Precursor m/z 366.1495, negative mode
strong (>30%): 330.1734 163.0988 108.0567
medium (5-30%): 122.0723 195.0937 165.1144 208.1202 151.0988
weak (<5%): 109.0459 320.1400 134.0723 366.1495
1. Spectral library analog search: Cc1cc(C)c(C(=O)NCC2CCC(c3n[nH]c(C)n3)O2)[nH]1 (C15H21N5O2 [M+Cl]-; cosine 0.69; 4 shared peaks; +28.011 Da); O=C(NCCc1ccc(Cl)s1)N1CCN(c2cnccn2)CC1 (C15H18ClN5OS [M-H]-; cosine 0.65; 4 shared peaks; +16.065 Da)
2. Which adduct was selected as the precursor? [M+Cl]-
3. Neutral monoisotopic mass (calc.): 331.1808
4. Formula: C17H22FN5O
5. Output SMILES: Cc1nc(C2CCN(CC(=O)NCc3ccc(C)c(F)c3)C2)n[nH]1
6. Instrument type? Orbitrap ID-X, MSn scans merged into one pseudo-MS2
7. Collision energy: NCE 15/20/40/60 merged
